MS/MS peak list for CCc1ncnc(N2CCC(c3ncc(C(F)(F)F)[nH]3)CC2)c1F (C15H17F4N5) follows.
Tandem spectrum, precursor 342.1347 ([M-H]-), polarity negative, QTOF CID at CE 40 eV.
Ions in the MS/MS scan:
125.0391:4 140.0626:100[C6H7FN3-] 149.0520:7[C8H6FN2-] 169.0586:5[C8H7F2N2-] 174.0413:11 189.0649:73[C8H8F3N2-] 201.0649:11[C9H8F3N2-] 262.1105:2 282.1156:3[C15H13FN5-] 294.0982:5[C13H11F3N5-] 302.1225:3[C15H14F2N5-] 322.1289:4[C15H15F3N5-] 342.1363:54[C15H16F4N5-]
CCS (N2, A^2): 179.3
